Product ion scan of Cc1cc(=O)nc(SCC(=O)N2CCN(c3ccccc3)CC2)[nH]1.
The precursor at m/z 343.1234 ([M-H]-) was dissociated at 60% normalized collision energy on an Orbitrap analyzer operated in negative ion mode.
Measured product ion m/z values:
- Abundant (above 30% of base peak): 107.0244 [C5H3N2O-],109.0401 [C5H5N2O-],114.9853,153.0120 [C6H5N2OS-],154.0198 [C6H6N2OS-],181.0068 [C7H5N2O2S-]
- Less abundant (5-30%): 41.9980 [CNO-],57.9751 [CNS-],72.9747 [C2HOS-],98.0064 [C4H4NS-]
- Low abundance (below 5%): 70.9830 [C2HNS-],79.0296 [C4H3N2-],113.0061 [C5H5OS-]
